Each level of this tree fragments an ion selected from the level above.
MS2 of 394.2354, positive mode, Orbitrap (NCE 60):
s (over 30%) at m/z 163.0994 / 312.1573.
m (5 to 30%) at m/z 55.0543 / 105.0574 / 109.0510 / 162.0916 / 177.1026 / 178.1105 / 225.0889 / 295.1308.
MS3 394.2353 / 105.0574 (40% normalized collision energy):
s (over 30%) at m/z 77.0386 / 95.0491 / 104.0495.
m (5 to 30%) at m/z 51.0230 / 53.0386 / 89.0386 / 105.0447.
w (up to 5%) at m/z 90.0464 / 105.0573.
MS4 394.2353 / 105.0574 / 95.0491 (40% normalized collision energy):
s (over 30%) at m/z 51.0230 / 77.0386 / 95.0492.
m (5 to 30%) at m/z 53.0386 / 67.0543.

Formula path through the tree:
C21H28N7O+, minus C14H21N6O gives C7H7N+
- Ion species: [M+H]+
- Elemental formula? C21H27N7O
- Proper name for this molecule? Reversine
- Molecular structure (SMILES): C1CCCCC1Nc1nc(Nc2ccc(N3CCOCC3)cc2)nc2nc[nH]c12
